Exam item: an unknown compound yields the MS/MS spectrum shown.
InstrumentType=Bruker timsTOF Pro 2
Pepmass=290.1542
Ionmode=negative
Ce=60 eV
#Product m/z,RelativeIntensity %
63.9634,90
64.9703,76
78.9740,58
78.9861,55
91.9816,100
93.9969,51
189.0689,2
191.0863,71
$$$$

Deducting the [M-H]- adduct from the precursor gives 290.1542 + 1.0073 = 291.1615 Da.
A 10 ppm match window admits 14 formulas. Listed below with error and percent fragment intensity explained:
C12H25N3O3S -0.6 ppm, 100%
C10H19F2N7O -1.5 ppm, 25%
C13H18FN7 +2.4 ppm, 14%
C20H21NO -2.9 ppm, 14%
C12H23ClFN5 -3.9 ppm, 31%
Second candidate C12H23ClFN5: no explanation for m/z 63.9634. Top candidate C12H25N3O3S: O2S-.
Going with C12H25N3O3S here - most fragments fit it, -0.6 ppm off, RDBE 2.
Interpreting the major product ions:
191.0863 C7H15N2O2S-, loss of C5H9NO
93.9969 CH4NO2S-, loss of C11H20N2O
91.9816 CH2NO2S-, loss of C11H22N2O
78.9861 CH3O2S-, loss of C11H21N3O
78.9740 HNO2S-, loss of C12H23N2O
64.9703 HO2S-, loss of C12H23N3O
63.9634 O2S-, loss of C12H24N3O
Cleavage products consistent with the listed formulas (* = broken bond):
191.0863 *N1CCCCC1CNS(C)(=O)=O
93.9969 *NS(C)(=O)=O
91.9816 *NS(C)(=O)=O
78.9861 *S(C)(=O)=O
Structure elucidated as CCC(C)NC(=O)N1CCCCC1CNS(C)(=O)=O; its formula is C12H25N3O3S.
